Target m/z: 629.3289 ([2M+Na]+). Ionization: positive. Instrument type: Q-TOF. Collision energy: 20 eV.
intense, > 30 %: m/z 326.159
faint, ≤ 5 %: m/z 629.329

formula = C15H21N5O2
